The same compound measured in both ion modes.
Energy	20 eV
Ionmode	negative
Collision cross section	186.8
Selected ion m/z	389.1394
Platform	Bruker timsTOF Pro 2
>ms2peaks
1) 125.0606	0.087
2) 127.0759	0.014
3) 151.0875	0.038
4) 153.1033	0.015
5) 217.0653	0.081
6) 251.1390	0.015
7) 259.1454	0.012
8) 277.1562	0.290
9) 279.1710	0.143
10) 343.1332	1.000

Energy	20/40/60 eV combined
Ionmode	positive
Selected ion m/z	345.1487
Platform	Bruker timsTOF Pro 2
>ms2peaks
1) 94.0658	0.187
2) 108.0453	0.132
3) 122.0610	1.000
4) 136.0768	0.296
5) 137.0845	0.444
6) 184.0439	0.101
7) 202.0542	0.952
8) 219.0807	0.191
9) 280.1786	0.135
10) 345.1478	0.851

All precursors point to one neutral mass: 344.1412 from 389.1394 as [M+HCOO]-, 344.1414 from 345.1487 as [M+H]+.
Suggest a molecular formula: C15H24N2O5S. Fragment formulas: from the [M+H]+ precursor, 219.0807 C8H15N2O3S+, 202.0542 C8H12NO3S+, 137.0845 C8H11NO+, 136.0768 C8H10NO+, 122.0610 C7H8NO+. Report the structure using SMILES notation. CNC(=O)C1CCS(=O)(=O)C12CN(C(=O)C1(O)CC(C)(C)C1)C2.
